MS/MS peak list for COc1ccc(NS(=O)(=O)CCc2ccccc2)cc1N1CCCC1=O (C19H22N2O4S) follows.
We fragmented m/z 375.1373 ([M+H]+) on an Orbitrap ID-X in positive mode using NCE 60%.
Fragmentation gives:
69.0331 | 21%
79.0539 | 6%
84.0440 | 9%
103.0538 | 6%
105.0695 | 52%
108.0440 | 23%
118.0647 | 8%
120.0440 | 9%
137.0706 | 5%
145.0757 | 26%
146.0597 | 5%
147.0549 | 4%
155.0600 | 5%
163.0862 | 10%
173.0708 | 15%
174.0785 | 31%
175.0863 | 6%
178.0860 | 9%
191.0812 | 100%
205.0969 | 69%
